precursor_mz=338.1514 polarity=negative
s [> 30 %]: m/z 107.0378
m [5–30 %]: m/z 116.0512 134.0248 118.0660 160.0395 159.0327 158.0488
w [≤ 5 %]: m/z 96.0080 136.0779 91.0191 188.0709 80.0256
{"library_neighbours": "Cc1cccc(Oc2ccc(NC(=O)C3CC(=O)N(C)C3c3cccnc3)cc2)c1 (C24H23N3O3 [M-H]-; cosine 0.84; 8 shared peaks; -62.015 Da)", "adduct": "[M-H]-", "formula": "C19H21N3O3", "precursor_ion": "C19H20N3O3-", "fragments": "134.0248 C7H4NO2-, 116.0512 C8H6N-, 107.0378 C6H5NO-", "rdbe": "11", "groups": "amide, lactam, benzene ring, pyridine", "smiles": "CCOc1cccc(NC(=O)C2CC(=O)N(C)C2c2cccnc2)c1", "instrument": "Bruker timsTOF Pro 2", "collision_energy": "60 eV", "ccs": "188.9"}
